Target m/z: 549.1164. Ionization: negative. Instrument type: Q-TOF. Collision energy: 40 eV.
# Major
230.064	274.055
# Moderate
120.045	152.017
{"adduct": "[2M-H]-", "formula": "C14H13NO3S", "groups": "carboxylic acid; amide; benzene ring; thiophene", "smiles": "c1ccc(C(=O)O)cc1C(=O)NCCc1ccsc1"}
